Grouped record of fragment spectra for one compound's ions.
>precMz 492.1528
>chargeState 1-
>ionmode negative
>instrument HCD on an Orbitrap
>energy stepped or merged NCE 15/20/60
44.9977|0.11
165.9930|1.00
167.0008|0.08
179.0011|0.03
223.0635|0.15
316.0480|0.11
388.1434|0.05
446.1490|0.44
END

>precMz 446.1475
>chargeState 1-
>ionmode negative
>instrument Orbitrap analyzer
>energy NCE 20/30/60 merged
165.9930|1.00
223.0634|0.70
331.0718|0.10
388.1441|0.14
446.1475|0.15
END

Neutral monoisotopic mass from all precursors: 447.1546 from 492.1528 as [M+HCOO]-; 447.1548 from 446.1475 as [M-H]-.
{"formula": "C22H26ClN3O5", "fragments": "from the [M-H]- precursor, 388.1441 C20H23ClN3O3-, 223.0634 C11H12ClN2O-", "smiles": "COc1cc(NC(=O)Cn2c3ccc(Cl)cc3c(=O)n2C(C)(C)C)cc(OC)c1OC"}
